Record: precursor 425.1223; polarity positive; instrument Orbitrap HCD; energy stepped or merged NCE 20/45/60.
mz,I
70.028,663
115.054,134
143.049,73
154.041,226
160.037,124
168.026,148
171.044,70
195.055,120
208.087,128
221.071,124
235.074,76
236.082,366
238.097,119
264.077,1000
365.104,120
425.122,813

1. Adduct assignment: [M+H]+
2. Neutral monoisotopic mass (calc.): 424.1147
3. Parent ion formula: C22H16F3N4O2+
4. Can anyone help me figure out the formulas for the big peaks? 264.077 C15H10N3O2+; 236.082 C14H10N3O+; 168.026 C8H4F2NO+
5. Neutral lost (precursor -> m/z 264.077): C7H6F3N
6. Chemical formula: C22H15F3N4O2
7. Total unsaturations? 16
8. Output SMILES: Nc1nccc(Oc2ccc3c(C(=O)Nc4cccc(C(F)(F)F)c4)cccc3c2)n1
